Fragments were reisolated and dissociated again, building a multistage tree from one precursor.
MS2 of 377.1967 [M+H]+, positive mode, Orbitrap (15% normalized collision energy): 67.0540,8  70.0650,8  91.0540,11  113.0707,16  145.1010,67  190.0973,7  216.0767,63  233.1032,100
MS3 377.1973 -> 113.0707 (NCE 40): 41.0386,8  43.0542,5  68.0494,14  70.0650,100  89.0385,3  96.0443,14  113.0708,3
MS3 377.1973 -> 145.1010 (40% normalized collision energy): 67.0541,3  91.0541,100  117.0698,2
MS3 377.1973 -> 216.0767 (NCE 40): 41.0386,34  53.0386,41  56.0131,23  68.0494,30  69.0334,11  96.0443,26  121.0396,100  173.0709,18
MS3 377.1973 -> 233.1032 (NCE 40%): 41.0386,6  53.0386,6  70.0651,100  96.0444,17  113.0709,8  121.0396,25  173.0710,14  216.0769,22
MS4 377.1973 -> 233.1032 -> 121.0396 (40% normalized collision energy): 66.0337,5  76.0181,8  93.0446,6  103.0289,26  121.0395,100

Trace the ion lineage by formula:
C22H25N4O2+ -(C17H16N2O)-> C5H9N2O+
C22H25N4O2+ -(C11H12N4O2)-> C11H13+
C22H25N4O2+ -(C11H15N)-> C11H10N3O2+
C22H25N4O2+ -(C11H12)-> C11H13N4O2+ -(C5H8N2O)-> C6H5N2O+
What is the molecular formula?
C22H24N4O2
2D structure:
N#Cc1ccc(OC2CCN(C(=O)NC(c3ccccc3)C3CCC3)C2)nc1
